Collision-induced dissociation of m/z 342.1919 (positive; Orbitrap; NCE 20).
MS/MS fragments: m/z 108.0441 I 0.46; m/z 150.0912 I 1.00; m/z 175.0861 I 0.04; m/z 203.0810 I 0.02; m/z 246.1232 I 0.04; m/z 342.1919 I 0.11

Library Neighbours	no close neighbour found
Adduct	[M+H]+
Neutral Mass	341.1852
Candidate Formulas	C18H23N5O2 (-1.6 ppm), C12H29Cl2N7 (-4.5 ppm), C12H28ClN5O4 (+4.8 ppm); 17 CHNOPSFCl formulas within 5 ppm
Formula	C18H23N5O2
Fragments	246.1232 C13H16N3O2+, 175.0861 C10H11N2O+, 150.0912 C9H12NO+, 108.0441 C6H6NO+
Groups	amide, tertiary amine, pyridine, piperazine
Smiles	CCCOc1ccc(CN2CCN(C(=O)c3cnccn3)CC2)cn1
Name	2-{4-[(6-PROPOXYPYRIDIN-3-YL)METHYL]PIPERAZINE-1-CARBONYL}PYRAZINE
